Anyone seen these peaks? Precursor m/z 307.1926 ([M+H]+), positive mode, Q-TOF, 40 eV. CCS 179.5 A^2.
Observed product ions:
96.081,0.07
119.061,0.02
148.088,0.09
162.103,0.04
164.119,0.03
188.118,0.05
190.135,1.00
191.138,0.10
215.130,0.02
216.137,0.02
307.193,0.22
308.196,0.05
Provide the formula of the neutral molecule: C19H22N4. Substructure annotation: aniline nitrogen, benzene ring, pyrrolidine, pyrazole, pyrimidine. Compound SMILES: Cc1ccc(-c2nn3c(N4CCCC4)cc(C)nc3c2C)cc1.
